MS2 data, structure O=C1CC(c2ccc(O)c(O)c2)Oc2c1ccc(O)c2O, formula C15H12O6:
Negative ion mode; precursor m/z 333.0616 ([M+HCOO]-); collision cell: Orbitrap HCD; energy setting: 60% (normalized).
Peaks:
107.013 8
123.008 10
135.044 100
151.003 12
169.013 5
